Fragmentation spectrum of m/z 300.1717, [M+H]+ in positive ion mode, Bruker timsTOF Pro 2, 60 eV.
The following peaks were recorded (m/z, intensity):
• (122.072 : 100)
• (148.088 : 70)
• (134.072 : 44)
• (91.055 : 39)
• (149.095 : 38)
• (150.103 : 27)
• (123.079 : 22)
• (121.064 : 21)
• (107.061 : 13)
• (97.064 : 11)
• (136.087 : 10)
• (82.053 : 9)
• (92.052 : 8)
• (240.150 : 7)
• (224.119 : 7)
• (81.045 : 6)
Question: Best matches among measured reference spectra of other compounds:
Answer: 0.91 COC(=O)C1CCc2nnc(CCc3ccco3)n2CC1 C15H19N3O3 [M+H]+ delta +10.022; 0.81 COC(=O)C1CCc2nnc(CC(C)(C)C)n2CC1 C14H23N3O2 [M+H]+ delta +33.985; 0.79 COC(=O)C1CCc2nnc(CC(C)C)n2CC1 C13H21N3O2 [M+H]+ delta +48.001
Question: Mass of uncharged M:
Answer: 299.1634
Question: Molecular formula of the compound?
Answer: C17H21N3O2
Question: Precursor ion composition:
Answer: C17H22N3O2+
Question: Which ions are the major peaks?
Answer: 148.088 C8H10N3+, 134.072 C7H8N3+, 122.072 C6H8N3+
Question: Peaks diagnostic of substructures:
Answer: 91.055 = benzyl/tropylium
Question: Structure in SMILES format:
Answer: c1ccccc1CCc1nnc2n1CCC(C(=O)OC)CC2
Question: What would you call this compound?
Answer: methyl 3-(2-phenylethyl)-5H,6H,7H,8H,9H-[1,2,4]triazolo[4,3-a]azepine-7-carboxylate
